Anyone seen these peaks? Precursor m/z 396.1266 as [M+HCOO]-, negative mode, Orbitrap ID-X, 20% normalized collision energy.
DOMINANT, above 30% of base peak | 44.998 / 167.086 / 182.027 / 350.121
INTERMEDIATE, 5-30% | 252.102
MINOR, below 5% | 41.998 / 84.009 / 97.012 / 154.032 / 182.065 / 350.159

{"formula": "C21H21NO2S", "groups": "amide, alcohol, benzene ring, thiophene", "smiles": "Cc1ccsc1C(O)CNC(=O)C(c1ccccc1)c1ccccc1"}
